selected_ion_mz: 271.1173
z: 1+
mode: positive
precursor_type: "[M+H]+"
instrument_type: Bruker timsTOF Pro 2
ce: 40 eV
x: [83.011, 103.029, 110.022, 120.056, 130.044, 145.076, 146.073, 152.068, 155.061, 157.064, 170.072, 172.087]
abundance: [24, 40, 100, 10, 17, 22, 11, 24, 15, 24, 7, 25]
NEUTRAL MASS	270.1092
FORMULA	C12H13F3N4
PRECURSOR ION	C12H14F3N4+
RDBE	7
SMILES	N#Cc1cccnc1NC1CC(NCC(F)(F)F)C1
NAME	2-({3-[(2,2,2-trifluoroethyl)amino]cyclobutyl}amino)pyridine-3-carbonitrile
